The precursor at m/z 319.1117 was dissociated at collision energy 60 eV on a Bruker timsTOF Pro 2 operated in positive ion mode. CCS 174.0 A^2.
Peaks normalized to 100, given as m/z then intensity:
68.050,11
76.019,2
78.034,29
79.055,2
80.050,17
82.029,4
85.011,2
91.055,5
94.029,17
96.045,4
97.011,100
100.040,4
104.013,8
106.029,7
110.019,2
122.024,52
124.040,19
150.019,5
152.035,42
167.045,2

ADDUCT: [M+H]+
FORMULA: C16H18N2O3S
SMILES: C(=O)(c1cncc(C(=O)O)c1)N(CC)C(C)Cc1ccsc1
NAME: 5-{ethyl[1-(thiophen-3-yl)propan-2-yl]carbamoyl}pyridine-3-carboxylic acid
